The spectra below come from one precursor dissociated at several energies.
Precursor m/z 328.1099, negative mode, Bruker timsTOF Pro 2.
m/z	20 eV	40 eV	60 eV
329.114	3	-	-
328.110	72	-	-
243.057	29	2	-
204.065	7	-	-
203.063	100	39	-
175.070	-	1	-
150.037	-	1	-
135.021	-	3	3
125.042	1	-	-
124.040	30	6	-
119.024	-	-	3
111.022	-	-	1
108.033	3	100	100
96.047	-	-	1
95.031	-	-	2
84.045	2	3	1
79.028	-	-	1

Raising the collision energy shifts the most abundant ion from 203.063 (C11H8FN2O-) to 108.033 (C5H4N2O-).
1. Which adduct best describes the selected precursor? [M-H]-
2. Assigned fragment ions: 203.063 C11H8FN2O-; 124.040 C6H6NO2-; 108.033 C5H4N2O-
3. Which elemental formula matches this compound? C17H16FN3O3
4. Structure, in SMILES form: O=C(CNC(=O)C1CC1)Nc1ccc(Oc2ccc(F)cc2)cn1
